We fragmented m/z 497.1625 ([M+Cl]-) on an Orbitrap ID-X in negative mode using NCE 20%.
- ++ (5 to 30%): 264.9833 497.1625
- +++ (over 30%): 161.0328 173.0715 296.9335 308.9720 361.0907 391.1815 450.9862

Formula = C25H26F4N2O2
Smiles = c12ccc(C)nc1cccc2NCC(O)(CC(C)(C)c1cc(F)cc2c1OCC2)C(F)(F)F
Name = Mapracorat
